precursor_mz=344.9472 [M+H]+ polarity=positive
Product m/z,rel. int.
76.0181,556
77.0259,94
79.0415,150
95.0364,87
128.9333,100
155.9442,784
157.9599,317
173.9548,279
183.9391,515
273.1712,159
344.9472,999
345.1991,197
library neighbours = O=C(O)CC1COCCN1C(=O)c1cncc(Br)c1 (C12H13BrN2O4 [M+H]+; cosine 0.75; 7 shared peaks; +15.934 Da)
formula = C10H9BrN4OS2
smiles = CCSc1nnc(NC(=O)c2cncc(Br)c2)s1
name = 5-bromo-N-[5-(ethylsulfanyl)-1,3,4-thiadiazol-2-yl]nicotinamide
instrument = Orbitrap ID-X, MSn scans merged into one pseudo-MS2
collision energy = merged NCE 20/40/45/60
